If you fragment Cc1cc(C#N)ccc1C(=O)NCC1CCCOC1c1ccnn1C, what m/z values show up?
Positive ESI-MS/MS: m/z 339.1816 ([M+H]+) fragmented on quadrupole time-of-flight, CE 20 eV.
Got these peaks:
339.182 999
179.118 850
167.119 995
144.045 136
97.065 74
95.060 21
Collision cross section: 188.7
